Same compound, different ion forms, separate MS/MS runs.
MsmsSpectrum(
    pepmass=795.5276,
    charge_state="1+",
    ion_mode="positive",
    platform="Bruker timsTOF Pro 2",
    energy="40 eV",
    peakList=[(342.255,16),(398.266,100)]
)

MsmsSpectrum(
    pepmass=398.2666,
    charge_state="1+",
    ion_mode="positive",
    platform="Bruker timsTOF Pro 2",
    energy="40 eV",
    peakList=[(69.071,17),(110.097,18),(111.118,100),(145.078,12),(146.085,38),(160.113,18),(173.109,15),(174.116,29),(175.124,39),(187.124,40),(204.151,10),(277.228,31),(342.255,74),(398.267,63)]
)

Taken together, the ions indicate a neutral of 397.2602 from 795.5276 as [2M+H]+, 397.2593 from 398.2666 as [M+H]+.
{"formula": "C21H31N7O", "fragments": "from the [2M+H]+ precursor, 398.266 C21H32N7O+", "smiles": "CC1(C(=O)NCC23CCCC2CN(c2ccc4nnnn4n2)C3)CCCCCC1"}
